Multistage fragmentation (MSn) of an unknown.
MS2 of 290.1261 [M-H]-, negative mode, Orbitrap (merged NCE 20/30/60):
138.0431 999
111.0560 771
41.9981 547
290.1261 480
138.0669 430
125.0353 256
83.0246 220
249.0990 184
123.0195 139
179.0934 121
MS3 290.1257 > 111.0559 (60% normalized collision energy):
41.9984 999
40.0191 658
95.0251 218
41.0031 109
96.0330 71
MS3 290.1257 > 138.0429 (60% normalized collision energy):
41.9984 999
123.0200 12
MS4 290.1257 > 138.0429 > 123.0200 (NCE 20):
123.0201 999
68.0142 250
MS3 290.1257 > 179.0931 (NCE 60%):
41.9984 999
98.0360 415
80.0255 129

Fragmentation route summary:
C13H16N5O3- -(C8H9N3O2)-> C5H7N2O-
C13H16N5O3- -(C5H5NO2)-> C8H11N4O-
Which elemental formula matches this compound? C13H17N5O3. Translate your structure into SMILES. Cc1noc(C)c1NC(=O)Cn1nc2n(c1=O)CCCC2.
